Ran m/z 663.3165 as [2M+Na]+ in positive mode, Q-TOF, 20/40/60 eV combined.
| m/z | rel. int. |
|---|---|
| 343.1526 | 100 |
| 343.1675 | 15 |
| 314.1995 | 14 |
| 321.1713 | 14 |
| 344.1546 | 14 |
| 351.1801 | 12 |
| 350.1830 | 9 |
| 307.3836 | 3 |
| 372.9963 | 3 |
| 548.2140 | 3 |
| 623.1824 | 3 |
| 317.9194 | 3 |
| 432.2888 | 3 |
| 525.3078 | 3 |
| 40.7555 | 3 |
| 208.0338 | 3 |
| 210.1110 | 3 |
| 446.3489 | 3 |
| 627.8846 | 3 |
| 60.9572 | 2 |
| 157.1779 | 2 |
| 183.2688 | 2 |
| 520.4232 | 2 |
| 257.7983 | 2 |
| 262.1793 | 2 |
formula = C19H20N4O
